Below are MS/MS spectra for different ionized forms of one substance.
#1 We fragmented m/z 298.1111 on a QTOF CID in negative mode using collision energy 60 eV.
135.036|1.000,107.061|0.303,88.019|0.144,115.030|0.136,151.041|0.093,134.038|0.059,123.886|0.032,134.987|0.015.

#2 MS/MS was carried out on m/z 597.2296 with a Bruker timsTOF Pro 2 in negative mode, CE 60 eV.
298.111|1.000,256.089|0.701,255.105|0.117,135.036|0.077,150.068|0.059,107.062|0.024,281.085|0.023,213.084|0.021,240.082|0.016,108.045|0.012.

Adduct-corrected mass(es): 299.1184 from 298.1111 as [M-H]-, 299.1184 from 597.2296 as [2M-H]-.
1. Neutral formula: C15H14FN5O
2. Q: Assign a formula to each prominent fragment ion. from the [M-H]- precursor, 135.036 C7H4FN2-, 115.030 C7H3N2-, 107.061 C6H7N2-, 88.019 C6H2N-
3. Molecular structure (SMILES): c1c(F)ccc(N2CCC(c3cc(O)nc(N)n3)C2)c1C#N
